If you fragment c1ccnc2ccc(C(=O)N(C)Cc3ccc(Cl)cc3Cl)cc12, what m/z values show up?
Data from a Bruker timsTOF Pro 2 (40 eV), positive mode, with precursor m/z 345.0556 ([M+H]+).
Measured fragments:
'128.0499' '2.2'
'129.0578' '100.0'
'143.0734' '2.3'
'157.0768' '7.5'
'158.9772' '6.1'
'185.0718' '15.8'
'279.0450' '3.2'
'345.0568' '39.9'
Ion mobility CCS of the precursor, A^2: 180.9
